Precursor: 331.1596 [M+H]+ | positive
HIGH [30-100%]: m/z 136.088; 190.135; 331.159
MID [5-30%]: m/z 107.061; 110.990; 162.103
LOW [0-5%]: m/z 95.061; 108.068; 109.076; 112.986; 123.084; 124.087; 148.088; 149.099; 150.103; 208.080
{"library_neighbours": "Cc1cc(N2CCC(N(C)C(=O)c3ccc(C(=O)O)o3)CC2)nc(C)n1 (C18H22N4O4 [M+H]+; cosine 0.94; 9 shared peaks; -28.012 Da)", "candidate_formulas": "C17H22N4OS (+2.7 ppm), C19H23ClN2O (+7.4 ppm), C14H28F2O2S2 (+7.4 ppm); 46 CHNOPSFCl formulas within 10 ppm", "formula": "C17H22N4OS", "precursor_ion": "C17H23N4OS+", "smiles": "Cc1cc(N2CCC(N(C)C(=O)c3cccs3)CC2)nc(C)n1", "instrument": "Bruker timsTOF Pro 2", "collision_energy": "stepped 20/40/60 eV", "ccs": "183.5"}
